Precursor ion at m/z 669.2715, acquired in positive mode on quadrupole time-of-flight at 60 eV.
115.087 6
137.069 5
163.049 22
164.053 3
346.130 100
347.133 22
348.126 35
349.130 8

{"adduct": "[2M+Na]+", "formula": "C16H22ClN3O2", "fragments": "137.069 C5H10N2NaO+, 115.087 C5H11N2O+", "smiles": "CN1CCC(NC(=O)NCC(C)(C)c2cccc(Cl)c2)C1=O", "name": "1-[2-(3-chlorophenyl)-2-methylpropyl]-3-(1-methyl-2-oxopyrrolidin-3-yl)urea"}
